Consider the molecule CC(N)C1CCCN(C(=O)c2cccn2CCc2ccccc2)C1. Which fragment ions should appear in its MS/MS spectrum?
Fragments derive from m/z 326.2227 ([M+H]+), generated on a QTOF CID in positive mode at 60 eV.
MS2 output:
strong (>30%): 105.071 [C8H9+]
medium (5-30%): 77.039 [C6H5+] 79.055 [C6H7+] 80.050 [C5H6N+] 103.055 [C8H7+] 112.113 [C7H14N+] 131.050 168.082 [C12H10N+] 170.097 [C12H12N+] 180.081 [C13H10N+]
weak (<5%): 128.062 155.073
